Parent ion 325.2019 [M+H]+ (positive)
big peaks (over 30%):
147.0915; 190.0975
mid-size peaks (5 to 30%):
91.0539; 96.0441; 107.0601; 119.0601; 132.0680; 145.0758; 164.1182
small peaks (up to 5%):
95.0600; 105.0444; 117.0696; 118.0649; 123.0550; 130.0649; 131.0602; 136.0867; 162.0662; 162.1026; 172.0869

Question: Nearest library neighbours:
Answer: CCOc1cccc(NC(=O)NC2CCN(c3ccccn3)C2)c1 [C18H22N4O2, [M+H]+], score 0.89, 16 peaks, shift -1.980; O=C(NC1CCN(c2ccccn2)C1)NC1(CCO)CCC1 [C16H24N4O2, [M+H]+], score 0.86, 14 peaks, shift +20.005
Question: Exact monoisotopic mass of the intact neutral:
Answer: 324.1950
Question: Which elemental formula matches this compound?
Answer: C19H24N4O
Question: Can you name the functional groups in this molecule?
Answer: urea, benzene ring, pyridine, pyrrolidine
Question: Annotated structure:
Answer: O=C(NCCCc1ccccc1)NC1CCN(c2ccccn2)C1
Question: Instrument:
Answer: Orbitrap ID-X
Question: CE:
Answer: NCE 60
